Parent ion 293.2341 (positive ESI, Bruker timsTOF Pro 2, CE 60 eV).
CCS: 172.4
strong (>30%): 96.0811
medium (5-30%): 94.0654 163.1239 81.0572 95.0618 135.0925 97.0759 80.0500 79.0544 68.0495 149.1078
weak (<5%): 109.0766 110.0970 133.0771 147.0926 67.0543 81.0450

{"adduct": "[M+H]+", "neutral_mass": "292.2263", "formula": "C16H28N4O", "fragments": "163.1239 C10H15N2+; 96.0811 C6H10N+; 94.0654 C6H8N+", "smiles": "CC(C)NC(=O)CCN1CCC(Cc2nccn2C)CC1", "name": "3-{4-[(1-methyl-1H-imidazol-2-yl)methyl]piperidin-1-yl}-N-(propan-2-yl)propanamide"}
